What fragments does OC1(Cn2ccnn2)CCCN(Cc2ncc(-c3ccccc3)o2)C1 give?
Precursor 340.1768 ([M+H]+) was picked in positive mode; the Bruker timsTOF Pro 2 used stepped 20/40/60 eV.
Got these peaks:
m/z 77.0388 9%; 84.0807 3%; 96.0810 10%; 98.0602 5%; 99.0676 3%; 103.0544 100%; 105.0337 9%; 110.0966 4%; 112.0758 4%; 126.0916 6%; 158.0604 82%; 167.1186 2%; 195.1243 34%; 253.1336 4%; 271.1443 3%; 340.1771 51%.
